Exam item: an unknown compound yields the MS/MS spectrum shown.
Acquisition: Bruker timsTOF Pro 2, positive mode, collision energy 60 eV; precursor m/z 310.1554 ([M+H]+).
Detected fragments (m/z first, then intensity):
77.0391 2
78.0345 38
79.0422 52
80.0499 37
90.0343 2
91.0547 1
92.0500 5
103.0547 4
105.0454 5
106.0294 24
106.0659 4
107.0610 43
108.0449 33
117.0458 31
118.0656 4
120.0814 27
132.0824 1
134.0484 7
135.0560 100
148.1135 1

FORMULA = C18H19N3O2
SMILES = c12ccccc1C(C)CCN2C(=O)CNC(=O)c1cccnc1
